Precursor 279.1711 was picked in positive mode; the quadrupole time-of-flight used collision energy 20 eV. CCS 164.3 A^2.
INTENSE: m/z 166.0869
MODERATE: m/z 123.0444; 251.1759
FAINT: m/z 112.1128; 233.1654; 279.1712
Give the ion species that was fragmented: [M+H]+. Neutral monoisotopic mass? 278.1630. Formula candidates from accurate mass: C15H22N2O3 (+2.8 ppm), C15H22F4 (-7.0 ppm), C8H19FN8O2 (+8.4 ppm); 13 CHNOPSFCl formulas within 10 ppm. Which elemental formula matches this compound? C15H22N2O3. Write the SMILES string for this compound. CCc1occc1C(=O)N1CCNC(=O)C1CC(C)C.
